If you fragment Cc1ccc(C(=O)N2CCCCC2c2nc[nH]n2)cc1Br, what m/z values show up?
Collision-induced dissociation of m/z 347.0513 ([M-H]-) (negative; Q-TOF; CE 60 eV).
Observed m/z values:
strong (>30%): 78.9180
medium (5-30%): 118.0407 134.0725
weak (<5%): 81.0317 107.0374 120.0544 132.0544
